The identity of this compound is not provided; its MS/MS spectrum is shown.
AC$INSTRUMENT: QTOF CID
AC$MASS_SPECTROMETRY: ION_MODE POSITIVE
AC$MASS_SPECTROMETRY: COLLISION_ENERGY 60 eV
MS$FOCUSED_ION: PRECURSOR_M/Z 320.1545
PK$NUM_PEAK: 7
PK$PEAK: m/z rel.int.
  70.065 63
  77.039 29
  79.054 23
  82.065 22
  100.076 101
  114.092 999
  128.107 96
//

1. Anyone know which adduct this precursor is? [M+H]+
2. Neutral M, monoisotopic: 319.1467
3. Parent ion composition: C15H22N5OS+
4. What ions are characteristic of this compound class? 100.076 = methylene-morpholinium; 77.039 = phenyl
5. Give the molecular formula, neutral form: C15H21N5OS
6. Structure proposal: n1nnn(-c2cccc(C)c2)c1SCCN1CCOCC1C
7. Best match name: 3-methyl-4-(2-{[1-(3-methylphenyl)-1H-1,2,3,4-tetrazol-5-yl]sulfanyl}ethyl)morpholine
